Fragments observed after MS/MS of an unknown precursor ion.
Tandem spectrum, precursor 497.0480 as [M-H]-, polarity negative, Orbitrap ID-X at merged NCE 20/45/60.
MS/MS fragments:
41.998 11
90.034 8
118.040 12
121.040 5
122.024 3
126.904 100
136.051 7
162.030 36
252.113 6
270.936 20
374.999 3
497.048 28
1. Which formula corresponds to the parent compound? C22H19IN4O2
2. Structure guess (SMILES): Cc1ccc(C2Nc3ccc(I)cc3C(=O)N2NC(=O)c2ccncc2)c(C)c1
